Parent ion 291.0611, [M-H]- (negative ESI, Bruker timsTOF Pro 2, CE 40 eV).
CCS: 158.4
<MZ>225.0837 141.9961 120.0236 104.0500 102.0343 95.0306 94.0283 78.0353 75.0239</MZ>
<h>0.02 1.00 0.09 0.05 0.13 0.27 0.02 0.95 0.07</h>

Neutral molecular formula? C14H13FN2O2S. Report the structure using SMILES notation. N(C1(c2ccccc2F)CC1)S(=O)(=O)c1cccnc1.
